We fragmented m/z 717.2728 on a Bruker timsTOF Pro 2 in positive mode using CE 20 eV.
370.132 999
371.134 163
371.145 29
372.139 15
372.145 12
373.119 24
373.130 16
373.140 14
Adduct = [2M+Na]+
Formula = C16H21N5O2S
Precursor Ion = C32H42N10NaO4S2+
Rdbe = 9
